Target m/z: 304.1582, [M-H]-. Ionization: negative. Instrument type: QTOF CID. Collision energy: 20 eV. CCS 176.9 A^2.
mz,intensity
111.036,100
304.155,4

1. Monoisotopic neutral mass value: 305.1652
2. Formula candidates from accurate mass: C15H20FN5O (+0.9 ppm), C17H24ClN3 (-1.3 ppm), C15H28FNS2 (+2.5 ppm), C13H25FN3O2P (-4.5 ppm), C10H20F5N5 (+5.2 ppm); 17 CHNOPSFCl formulas within 10 ppm
3. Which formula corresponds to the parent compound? C15H20FN5O
4. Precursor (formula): C15H19FN5O-
5. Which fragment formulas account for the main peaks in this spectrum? 111.036 C5H4FN2-
6. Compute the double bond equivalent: 8
7. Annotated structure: CCc1nn(C)c(CC)c1CNC(=O)Nc1ccncc1F
